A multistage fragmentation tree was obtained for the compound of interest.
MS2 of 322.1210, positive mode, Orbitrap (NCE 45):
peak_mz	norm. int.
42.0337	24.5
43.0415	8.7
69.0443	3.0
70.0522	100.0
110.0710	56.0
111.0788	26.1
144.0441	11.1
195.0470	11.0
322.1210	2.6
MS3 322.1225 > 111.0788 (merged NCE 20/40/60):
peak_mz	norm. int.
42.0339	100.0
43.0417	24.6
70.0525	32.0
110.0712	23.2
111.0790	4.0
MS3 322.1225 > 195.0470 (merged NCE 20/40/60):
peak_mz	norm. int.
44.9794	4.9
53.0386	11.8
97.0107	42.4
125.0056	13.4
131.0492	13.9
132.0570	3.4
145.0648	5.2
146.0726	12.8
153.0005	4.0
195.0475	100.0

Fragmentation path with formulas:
C15H20N3O3S+ -(C10H11O3S)-> C5H9N3+
C15H20N3O3S+ -(C5H9N3O)-> C10H11O2S+
adduct	[M+H]+
formula	C15H19N3O3S
smiles	Cc1n[nH]c(C)c1NS(=O)(=O)c1ccc2c(c1)CC(C)(C)O2
